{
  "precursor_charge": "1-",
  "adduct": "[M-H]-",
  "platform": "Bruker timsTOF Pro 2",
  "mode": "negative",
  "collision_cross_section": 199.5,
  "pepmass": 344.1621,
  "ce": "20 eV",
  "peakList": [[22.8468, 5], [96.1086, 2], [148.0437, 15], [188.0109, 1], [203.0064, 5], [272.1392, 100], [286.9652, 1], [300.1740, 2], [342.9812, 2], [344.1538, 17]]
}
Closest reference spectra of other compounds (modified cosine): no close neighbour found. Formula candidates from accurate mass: C18H23N3O4 (+1.5 ppm), C11H20F5N7 (-1.9 ppm), C9H22F3N9S (+6.6 ppm), C14H19N9O2 (+9.3 ppm); 48 CHNOPSFCl formulas within 10 ppm. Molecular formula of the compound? C18H23N3O4. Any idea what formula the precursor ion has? C18H22N3O4-. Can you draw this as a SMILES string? Cc1ccc(NC(=O)c2cc(C(C)C)nn2C)cc1OC(C)C(=O)O.
